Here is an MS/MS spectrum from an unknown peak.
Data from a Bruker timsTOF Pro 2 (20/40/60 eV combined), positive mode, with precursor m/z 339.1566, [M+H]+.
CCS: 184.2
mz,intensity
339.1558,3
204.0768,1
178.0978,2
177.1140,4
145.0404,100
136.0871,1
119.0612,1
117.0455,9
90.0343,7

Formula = C17H18N6O2
Smiles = C(=O)(NC1CCC(=O)NC1c1ccnn1C)c1cnn2ccccc12
